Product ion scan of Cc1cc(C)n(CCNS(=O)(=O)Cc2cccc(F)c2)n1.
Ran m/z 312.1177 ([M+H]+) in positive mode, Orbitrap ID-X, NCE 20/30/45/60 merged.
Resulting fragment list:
[109.044,1000] <C7H6F+>
[312.117,462] <C14H19FN3O2S+>
[205.113,149]
[152.087,91]
[97.076,42] <C5H9N2+>
[241.079,27]
[248.155,26]
[83.029,24]
